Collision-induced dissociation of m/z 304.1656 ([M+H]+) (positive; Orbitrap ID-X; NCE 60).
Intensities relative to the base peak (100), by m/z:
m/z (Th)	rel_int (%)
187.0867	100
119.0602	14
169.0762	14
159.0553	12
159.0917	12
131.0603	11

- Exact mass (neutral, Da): 303.1583
- Provide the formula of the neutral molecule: C16H21N3O3
- Give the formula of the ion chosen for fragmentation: C16H22N3O3+
- Unsaturation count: 8
- Inferred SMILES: CCCn1c(=O)c(CCCOC(=O)NC)nc2ccccc21
- Identify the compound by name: Bamaquimast
